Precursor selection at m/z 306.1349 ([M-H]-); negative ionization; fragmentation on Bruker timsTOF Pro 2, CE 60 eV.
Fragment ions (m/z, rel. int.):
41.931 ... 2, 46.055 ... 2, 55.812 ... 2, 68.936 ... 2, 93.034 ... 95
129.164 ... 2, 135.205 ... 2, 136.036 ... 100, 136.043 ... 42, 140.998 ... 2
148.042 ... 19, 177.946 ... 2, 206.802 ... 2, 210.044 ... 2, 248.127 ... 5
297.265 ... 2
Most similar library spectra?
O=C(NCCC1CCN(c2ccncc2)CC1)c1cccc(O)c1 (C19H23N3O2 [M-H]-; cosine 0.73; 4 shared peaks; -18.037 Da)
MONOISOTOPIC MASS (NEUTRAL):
307.1420
What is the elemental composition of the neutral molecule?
C16H21NO5
In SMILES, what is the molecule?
CC1(C)OCCC1CNC(=O)c1cccc(OCC(=O)O)c1
